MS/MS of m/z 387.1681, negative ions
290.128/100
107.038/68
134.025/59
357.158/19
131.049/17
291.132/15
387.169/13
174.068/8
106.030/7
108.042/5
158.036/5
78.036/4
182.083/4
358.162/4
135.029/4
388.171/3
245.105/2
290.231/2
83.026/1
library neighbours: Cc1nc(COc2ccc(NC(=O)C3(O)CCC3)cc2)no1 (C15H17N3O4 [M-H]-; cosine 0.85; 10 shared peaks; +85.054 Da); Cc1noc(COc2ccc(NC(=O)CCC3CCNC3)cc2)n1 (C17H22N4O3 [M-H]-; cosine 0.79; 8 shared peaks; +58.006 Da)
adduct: [M-H]-
formula: C19H24N4O5
rdbe: 10
smiles: Cc1nc(COc2ccc(NC(=O)C(C)NC(=O)C3CCOCC3)cc2)no1
instrument: Bruker timsTOF Pro 2
collision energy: stepped 20/40/60 eV
ccs: 209.1
